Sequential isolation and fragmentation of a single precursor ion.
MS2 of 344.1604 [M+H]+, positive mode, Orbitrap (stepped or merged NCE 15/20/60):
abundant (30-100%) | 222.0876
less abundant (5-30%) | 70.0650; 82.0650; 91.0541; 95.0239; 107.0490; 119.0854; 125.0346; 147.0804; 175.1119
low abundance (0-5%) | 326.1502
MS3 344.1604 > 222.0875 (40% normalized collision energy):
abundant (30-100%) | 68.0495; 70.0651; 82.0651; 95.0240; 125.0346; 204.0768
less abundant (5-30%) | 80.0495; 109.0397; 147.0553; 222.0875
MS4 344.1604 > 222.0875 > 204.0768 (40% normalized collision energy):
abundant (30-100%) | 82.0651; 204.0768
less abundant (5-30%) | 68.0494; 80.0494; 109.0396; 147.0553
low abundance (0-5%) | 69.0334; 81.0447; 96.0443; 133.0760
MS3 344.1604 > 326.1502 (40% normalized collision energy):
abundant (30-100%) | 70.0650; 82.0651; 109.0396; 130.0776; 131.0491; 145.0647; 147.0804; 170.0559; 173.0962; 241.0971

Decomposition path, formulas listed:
C18H22N3O4+ -(C8H10O)-> C10H12N3O3+ -(H2O)-> C10H10N3O2+
C18H22N3O4+ -(H2O)-> C18H20N3O3+
- Identify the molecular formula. C18H21N3O4
- Putative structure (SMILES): CCOc1ccc(C2CCCN2C(=O)Cn2ccc(C(=O)O)n2)cc1
